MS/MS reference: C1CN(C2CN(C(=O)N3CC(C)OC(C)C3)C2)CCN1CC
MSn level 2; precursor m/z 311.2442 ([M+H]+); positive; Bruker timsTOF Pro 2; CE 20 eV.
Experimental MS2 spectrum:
115.1232:5 <C6H15N2+> | 142.0870:7 <C7H12NO2+> | 153.1394:57 <C9H17N2+> | 196.1453:26 <C10H18N3O+> | 197.1291:6 <C10H17N2O2+> | 311.2453:100 <C16H31N4O2+>
CCS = 179.7
